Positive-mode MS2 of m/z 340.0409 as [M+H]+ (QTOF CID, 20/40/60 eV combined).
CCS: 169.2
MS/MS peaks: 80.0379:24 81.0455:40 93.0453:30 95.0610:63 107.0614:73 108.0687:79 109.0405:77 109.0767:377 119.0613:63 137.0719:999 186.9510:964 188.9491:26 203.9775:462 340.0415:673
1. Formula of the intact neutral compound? C12H14BrN5O2
2. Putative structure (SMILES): c1c[nH]c(C2(NC(=O)c3nn(C)cc3Br)CCOC2)n1
